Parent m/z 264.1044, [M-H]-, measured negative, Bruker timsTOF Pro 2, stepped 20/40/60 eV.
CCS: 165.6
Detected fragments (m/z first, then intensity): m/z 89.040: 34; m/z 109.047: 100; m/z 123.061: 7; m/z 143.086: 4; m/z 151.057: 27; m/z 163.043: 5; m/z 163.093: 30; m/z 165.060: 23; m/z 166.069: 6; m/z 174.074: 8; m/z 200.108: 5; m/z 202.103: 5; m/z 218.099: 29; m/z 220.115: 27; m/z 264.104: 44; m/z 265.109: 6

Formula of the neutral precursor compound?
C14H16FNO3
Assign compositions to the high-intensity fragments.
220.115 C13H15FNO-; 218.099 C13H13FNO-; 151.057 C9H8FO-; 109.047 C7H6F-; 89.040 C7H5-
Which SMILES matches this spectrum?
Cc1ccc(C(=O)N(CC(=O)O)CC2CC2)cc1F
